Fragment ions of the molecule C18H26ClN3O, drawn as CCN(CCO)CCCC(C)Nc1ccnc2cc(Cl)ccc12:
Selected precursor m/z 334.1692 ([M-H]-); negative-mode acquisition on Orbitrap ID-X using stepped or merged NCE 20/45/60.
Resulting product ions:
334.168 100
177.022 49
203.001 31
198.049 20
187.978 17
